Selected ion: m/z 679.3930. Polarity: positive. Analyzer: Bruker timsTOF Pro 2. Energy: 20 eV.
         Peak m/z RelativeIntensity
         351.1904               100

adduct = [2M+Na]+
neutral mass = 328.2012
formula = C17H24N6O
precursor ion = C34H48N12NaO2+
